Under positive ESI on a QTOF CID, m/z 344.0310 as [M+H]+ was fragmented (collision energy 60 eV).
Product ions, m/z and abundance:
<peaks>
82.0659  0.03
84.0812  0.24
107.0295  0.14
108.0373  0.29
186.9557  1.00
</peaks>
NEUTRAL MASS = 343.0219
FORMULA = C14H15BrFNO3
RDBE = 7
GROUPS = carboxylic acid; amide; benzene ring; pyrrolidine; aryl fluoride; aryl bromide
SMILES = CC1(C(=O)O)CCN(C(=O)Cc2ccc(F)c(Br)c2)C1
NAME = 1-[2-(3-bromo-4-fluorophenyl)acetyl]-3-methylpyrrolidine-3-carboxylic acid
